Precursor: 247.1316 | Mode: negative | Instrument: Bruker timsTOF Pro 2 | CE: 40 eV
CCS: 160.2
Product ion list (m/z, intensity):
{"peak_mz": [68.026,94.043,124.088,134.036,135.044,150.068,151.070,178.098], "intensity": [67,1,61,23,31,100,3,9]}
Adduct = [M-H]-
Neutral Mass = 248.1386
Formula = C11H16N6O
Rdbe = 7
Smiles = c1ncnn1C(C)C(=O)Nc1cc(C(C)C)n[nH]1
